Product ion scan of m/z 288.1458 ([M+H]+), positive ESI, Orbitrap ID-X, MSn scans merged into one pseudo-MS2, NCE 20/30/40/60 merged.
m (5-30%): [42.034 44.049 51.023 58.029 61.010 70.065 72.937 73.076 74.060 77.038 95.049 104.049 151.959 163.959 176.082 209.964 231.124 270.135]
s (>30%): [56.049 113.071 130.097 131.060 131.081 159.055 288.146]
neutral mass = 287.1382
formula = C14H17N5O2
fragments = 159.055 C9H7N2O+; 131.060 C8H7N2+; 130.097 C5H12N3O+; 113.071 C5H9N2O+; 56.049 C3H6N+
rdbe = 9
smiles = CNC(=O)NC1CN(C(=O)Cc2ccc3cn[nH]c3c2)C1
